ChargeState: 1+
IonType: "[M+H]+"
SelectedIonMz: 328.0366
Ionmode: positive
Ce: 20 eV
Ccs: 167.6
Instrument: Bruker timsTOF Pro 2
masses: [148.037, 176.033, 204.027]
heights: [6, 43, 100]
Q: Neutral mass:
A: 327.0289
Q: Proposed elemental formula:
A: C13H8F3N3O2S
Q: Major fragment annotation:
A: 176.033 C7H5F3NO+, 148.037 C6H5F3N+
Q: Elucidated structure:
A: O=c1ccc(C(F)(F)F)cn1Cc1nc(-c2ccsc2)no1
Q: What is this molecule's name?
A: 1-{[3-(thiophen-3-yl)-1,2,4-oxadiazol-5-yl]methyl}-5-(trifluoromethyl)-1,2-dihydropyridin-2-one
